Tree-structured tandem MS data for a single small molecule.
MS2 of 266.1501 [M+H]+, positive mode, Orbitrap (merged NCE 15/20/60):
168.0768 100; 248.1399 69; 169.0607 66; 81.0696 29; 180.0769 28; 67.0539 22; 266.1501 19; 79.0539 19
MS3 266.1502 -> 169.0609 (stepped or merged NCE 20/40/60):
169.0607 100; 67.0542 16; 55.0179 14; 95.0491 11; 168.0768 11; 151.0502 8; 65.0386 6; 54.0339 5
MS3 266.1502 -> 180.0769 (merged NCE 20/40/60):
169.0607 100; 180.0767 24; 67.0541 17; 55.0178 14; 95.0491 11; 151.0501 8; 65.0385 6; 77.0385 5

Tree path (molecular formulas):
C13H20N3O3+ -(C5H10O)-> C8H10N3O2+
{"formula": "C13H19N3O3", "smiles": "c1(C)n[nH]c(=O)c(C(=O)NCC2CCCC2O)c1C"}
